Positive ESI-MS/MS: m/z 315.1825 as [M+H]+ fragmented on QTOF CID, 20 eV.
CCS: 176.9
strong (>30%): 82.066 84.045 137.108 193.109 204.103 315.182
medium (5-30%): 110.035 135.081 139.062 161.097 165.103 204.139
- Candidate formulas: C15H27N2O3P (-2.2 ppm), C17H22N4O2 (+3.0 ppm), C16H26O6 (+7.3 ppm), C11H27ClN4O4 (+10.0 ppm); 28 CHNOPSFCl formulas within 10 ppm
- Identify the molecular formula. C17H22N4O2
- Parent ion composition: C17H23N4O2+
- Known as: 4-(2,6-dimethylphenoxy)-1-(1-methyl-1H-1,2,3-triazole-4-carbonyl)piperidine
- Assigned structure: Cc1cccc(C)c1OC1CCN(C(=O)c2cn(C)nn2)CC1
